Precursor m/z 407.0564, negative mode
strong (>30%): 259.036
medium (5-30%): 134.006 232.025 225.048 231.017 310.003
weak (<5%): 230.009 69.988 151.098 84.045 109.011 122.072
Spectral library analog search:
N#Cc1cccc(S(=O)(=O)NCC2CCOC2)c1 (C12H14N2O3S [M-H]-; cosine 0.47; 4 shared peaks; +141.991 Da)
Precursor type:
[M-H]-
What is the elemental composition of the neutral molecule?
C18H20N2O3S3
SMILES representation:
C1(C(=O)N2CCc3sc(S(=O)(=O)Nc4ccccc4SC)cc3C2)CC1
Identify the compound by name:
5-CYCLOPROPANECARBONYL-N-[2-(METHYLSULFANYL)PHENYL]-4H,5H,6H,7H-THIENO[3,2-C]PYRIDINE-2-SULFONAMIDE
Instrument:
Orbitrap ID-X
Which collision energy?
NCE 60%
